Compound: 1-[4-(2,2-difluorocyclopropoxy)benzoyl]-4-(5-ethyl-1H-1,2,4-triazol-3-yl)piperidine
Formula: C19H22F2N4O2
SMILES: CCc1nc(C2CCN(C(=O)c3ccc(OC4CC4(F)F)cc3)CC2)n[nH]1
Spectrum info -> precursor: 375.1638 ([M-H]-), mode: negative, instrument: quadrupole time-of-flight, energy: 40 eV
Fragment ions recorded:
| m/z | rel. int. | ion |
|---|---|---|
| 150.103 | 32 | C8H12N3- |
| 162.056 | 9 | C9H8NO2- |
| 162.103 | 10 | C9H12N3- |
| 174.056 | 4 | C10H8NO2- |
| 179.130 | 16 | C9H15N4- |
| 297.136 | 4 | C16H17N4O2- |
| 325.168 | 100 | C18H21N4O2- |
Collision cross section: 203.0
